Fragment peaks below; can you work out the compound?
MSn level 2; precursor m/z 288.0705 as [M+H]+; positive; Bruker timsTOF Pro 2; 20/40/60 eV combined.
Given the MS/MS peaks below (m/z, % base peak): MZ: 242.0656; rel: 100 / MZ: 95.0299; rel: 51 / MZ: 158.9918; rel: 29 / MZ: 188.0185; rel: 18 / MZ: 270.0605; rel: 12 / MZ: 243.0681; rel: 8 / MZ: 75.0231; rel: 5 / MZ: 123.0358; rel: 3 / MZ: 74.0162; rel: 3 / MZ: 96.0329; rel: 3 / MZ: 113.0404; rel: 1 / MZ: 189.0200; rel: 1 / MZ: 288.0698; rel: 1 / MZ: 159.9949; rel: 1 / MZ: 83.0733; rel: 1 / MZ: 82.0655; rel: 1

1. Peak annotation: 270.0605 C12H13FNO3S+, 242.0656 C11H13FNO2S+, 188.0185 C7H7FNO2S+, 158.9918 C6H4FO2S+, 123.0358 C3H9NO2S+, 95.0299 C6H4F+, 75.0231 C6H3+
2. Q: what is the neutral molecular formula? C12H14FNO4S
3. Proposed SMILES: O=C(O)C1CCCN(S(=O)(=O)c2ccc(F)cc2)C1
